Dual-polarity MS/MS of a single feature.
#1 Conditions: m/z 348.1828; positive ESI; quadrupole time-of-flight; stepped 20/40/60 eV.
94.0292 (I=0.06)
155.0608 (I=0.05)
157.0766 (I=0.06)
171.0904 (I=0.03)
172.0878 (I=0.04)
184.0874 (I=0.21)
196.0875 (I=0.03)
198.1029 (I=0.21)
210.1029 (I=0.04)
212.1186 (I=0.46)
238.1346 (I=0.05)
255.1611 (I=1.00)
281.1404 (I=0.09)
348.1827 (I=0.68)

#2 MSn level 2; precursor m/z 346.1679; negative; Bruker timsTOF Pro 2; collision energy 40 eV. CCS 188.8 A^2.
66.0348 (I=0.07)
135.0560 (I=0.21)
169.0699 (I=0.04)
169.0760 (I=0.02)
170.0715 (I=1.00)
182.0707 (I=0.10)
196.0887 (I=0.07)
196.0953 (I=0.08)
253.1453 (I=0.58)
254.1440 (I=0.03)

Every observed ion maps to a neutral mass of 347.1755 from 348.1828 as [M+H]+, 347.1752 from 346.1679 as [M-H]-.
1. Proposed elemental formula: C20H21N5O
2. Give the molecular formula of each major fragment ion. from the [M+H]+ precursor, 281.1404 C16H17N4O+; 255.1611 C15H19N4+; 212.1186 C13H14N3+; 198.1029 C12H12N3+; 184.0874 C11H10N3+
3. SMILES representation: O=C(c1ccc[nH]1)N1CCCN(c2ccc(-c3ccccc3)nn2)CC1
